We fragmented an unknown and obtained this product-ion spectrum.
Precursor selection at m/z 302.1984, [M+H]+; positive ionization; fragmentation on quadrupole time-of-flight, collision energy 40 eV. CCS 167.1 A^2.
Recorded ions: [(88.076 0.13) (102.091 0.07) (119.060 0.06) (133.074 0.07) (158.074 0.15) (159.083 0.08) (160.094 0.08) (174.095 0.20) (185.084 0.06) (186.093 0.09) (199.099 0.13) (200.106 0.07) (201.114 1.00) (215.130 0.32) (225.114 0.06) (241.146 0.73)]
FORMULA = C16H23N5O
SMILES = Cc1cnn(-c2cccc(N3CCN(CCO)C(C)C3)n2)c1
